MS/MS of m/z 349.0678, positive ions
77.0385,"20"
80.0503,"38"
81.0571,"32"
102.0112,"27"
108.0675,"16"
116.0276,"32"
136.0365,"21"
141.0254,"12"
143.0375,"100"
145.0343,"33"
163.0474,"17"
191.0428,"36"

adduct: [M+H]+
neutral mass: 348.0601
candidate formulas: C13H12ClF3N4O2 (+1.3 ppm), C9H13F4N4O4P (-1.5 ppm), C10H10F2N6O6 (-7.1 ppm), C14H5FN10O (-7.6 ppm), C19H9F5O (+9.1 ppm); 124 CHNOPSFCl formulas within 10 ppm
formula: C13H12ClF3N4O2
groups: amide; pyridine; pyrazole; trifluoromethyl; aryl chloride
smiles: Cc1nn(CC(=O)Nc2cc(C(F)(F)F)c[nH]c2=O)c(C)c1Cl
instrument: Bruker timsTOF Pro 2
collision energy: 60 eV
ccs: 176.1
